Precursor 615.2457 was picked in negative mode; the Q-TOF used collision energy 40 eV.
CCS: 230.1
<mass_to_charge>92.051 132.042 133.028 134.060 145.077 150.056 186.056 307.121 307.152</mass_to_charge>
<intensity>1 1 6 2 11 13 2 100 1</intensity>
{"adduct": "[2M-H]-", "formula": "C17H16N4O2", "precursor_ion": "C34H31N8O4-", "fragments": "307.121 C17H15N4O2-, 150.056 C8H8NO2-", "smiles": "O=C(Cc1ccccc1O)NCc1cn(-c2ccccc2)nn1"}
